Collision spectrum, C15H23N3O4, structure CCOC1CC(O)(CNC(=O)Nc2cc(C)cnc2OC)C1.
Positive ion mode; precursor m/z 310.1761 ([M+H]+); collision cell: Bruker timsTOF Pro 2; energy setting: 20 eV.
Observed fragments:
82.0657	0.253 C5H8N+
139.0871	0.252 C7H11N2O+
146.1182	0.128 C7H16NO2+
165.0663	1.000 C8H9N2O2+
246.1243	0.061 C13H16N3O2+
310.1765	0.921 C15H24N3O4+
